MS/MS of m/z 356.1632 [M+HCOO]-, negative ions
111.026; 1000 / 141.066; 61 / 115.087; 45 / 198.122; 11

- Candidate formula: C15H22FN3O3
- Main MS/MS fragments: 141.066 C6H9N2O2-, 115.087 C5H11N2O-, 111.026 C6H4FO-
- Proposed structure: CCNC(=O)C(C)NC(=O)NC(C)COc1ccc(F)cc1
- Instrument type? Bruker timsTOF Pro 2
- Collision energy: 40 eV
- Collision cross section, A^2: 187.3
